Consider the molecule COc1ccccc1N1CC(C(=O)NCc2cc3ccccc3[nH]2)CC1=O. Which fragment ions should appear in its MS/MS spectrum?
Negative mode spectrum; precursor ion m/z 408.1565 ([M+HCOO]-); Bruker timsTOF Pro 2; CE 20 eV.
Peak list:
98.026 34
110.026 8
227.082 91
233.091 38
239.083 100
362.153 25
Ion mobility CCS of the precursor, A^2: 198.6
